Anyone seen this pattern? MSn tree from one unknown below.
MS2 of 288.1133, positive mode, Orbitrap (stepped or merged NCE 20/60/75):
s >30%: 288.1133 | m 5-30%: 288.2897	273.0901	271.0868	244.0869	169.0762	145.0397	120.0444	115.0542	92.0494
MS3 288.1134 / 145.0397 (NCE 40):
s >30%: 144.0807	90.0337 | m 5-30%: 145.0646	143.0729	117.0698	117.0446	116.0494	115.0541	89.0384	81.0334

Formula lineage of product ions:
C18H14N3O+, minus C10H9N gives C8H5N2O+
Q: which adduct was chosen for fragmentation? [M+H]+. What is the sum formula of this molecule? C18H13N3O. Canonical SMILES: O=c1c2ccccc2nc2n1CCc1c-2[nH]c2ccccc12. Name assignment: Rutaecarpine. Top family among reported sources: Rutaceae.
